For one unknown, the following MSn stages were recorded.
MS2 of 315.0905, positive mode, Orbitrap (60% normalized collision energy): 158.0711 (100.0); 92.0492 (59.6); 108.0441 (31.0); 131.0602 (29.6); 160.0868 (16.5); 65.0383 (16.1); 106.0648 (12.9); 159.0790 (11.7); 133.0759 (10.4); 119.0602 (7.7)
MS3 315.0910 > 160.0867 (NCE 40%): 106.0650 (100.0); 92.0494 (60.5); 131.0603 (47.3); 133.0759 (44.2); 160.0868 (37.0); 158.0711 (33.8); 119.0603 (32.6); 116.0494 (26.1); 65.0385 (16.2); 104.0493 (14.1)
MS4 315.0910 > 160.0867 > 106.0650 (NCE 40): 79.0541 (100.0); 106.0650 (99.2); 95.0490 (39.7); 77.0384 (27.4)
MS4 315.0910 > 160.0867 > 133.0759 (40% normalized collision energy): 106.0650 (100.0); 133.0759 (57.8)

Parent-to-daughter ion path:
C15H15N4O2S+ -(C6H5NO2S)-> C9H10N3+ -(C2H2N2)-> C7H8N+
C15H15N4O2S+ -(C6H5NO2S)-> C9H10N3+ -(CHN)-> C8H9N2+
adduct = [M+H]+
formula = C15H14N4O2S
smiles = Nc1ccc(S(=O)(=O)Nc2ccnn2-c2ccccc2)cc1
name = sulfaphenazole
